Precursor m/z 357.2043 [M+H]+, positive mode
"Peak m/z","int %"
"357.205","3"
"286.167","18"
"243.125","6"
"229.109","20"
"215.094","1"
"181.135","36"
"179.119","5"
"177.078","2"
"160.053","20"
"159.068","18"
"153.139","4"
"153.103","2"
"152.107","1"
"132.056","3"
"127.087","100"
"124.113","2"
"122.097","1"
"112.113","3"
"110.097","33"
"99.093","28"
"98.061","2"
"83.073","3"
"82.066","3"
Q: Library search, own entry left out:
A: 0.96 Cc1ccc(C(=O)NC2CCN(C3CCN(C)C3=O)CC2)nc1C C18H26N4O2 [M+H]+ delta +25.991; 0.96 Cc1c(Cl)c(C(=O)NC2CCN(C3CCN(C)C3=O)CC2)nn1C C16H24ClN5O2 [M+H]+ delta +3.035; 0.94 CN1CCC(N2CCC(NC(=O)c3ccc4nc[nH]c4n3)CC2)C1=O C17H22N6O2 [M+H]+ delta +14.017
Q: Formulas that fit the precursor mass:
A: C16H29N4O3P (-2.0 ppm), C18H24N6O2 (+2.7 ppm), C19H29FO5 (-8.1 ppm); 47 CHNOPSFCl formulas within 10 ppm
Q: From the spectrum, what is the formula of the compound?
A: C18H24N6O2
Q: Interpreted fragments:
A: 286.167 C15H20N5O+; 229.109 C12H13N4O+; 181.135 C10H17N2O+; 160.053 C8H6N3O+; 159.068 C8H7N4+; 127.087 C6H11N2O+; 110.097 C7H12N+; 99.093 C5H11N2+
Q: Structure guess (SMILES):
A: n1cn(C)c2nccc(C(=O)NC3CCN(C4CCN(C)C4=O)CC3)c12
Q: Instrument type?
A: Bruker timsTOF Pro 2
Q: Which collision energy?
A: 40 eV
Q: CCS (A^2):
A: 186.3
